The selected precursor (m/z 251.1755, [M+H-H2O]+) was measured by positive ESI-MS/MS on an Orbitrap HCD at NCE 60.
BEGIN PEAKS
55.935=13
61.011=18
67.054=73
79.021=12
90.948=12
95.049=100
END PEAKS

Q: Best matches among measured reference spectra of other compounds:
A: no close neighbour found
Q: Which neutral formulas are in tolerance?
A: C14H24N2O3 (+0.4 ppm), C12H26F2N2S (+1.2 ppm), C9H25ClN6O (+3.5 ppm), C11H25FN2O4 (-3.9 ppm), C8H25N6O2P (+4.2 ppm); 6 CHNOPSFCl formulas within 5 ppm
Q: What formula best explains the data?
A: C14H24N2O3
Q: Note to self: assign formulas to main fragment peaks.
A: 95.049 C6H7O+, 67.054 C5H7+
Q: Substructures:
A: amide; alcohol; pyrrolidine
Q: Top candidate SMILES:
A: CC(=O)N1CCC(CN(C)C(=O)C2(O)CCCC2)C1
